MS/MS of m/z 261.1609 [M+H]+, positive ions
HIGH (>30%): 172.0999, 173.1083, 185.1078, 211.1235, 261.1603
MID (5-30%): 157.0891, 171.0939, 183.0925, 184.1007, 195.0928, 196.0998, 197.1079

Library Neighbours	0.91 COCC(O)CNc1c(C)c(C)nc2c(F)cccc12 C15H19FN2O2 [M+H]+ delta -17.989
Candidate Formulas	C14H25ClO2 (-2.6 ppm), C15H20N2O2 (+4.4 ppm), C10H18F2N6 (-9.5 ppm); 9 CHNOPSFCl formulas within 10 ppm
Formula	C15H20N2O2
Fragments	211.1235 C14H15N2+; 196.0998 C13H12N2+; 195.0928 C13H11N2+; 185.1078 C12H13N2+; 183.0925 C12H11N2+; 173.1083 C11H13N2+; 172.0999 C11H12N2+; 171.0939 C11H11N2+
Smiles	COCC(O)CNc1c(C)c(C)nc2ccccc12
Name	1-[(2,3-dimethylquinolin-4-yl)amino]-3-methoxypropan-2-ol
Instrument	Bruker timsTOF Pro 2
Collision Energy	40 eV
Ccs	160.2
